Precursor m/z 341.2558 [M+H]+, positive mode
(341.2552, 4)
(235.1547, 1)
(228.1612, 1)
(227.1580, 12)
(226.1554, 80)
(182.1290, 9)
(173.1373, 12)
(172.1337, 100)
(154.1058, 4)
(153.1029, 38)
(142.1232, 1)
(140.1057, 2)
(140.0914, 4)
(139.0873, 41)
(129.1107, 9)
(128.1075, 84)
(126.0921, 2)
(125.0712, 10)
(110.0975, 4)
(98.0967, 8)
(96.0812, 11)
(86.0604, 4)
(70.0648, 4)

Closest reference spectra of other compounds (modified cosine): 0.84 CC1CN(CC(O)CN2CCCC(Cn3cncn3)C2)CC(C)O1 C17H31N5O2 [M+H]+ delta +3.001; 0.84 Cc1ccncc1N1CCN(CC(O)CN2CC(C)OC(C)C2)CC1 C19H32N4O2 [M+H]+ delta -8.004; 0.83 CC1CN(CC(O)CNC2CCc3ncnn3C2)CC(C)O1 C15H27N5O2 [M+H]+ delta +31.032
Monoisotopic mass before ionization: 340.2474
Possible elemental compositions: C17H32N4O3 (+3.2 ppm), C17H32F4N2 (-4.8 ppm), C22H32N2O (-8.6 ppm); 13 CHNOPSFCl formulas within 10 ppm
Elemental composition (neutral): C17H32N4O3
Functional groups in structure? alcohol; tertiary amine; urea; piperidine; morpholine
Top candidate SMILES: CC1CN(CC(O)CN2CCC(N3CCNC3=O)CC2)CC(C)O1
Common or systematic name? 1-{1-[3-(2,6-dimethylmorpholin-4-yl)-2-hydroxypropyl]piperidin-4-yl}imidazolidin-2-one
Instrument: Bruker timsTOF Pro 2
CE: 40 eV
Collision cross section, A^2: 181.0
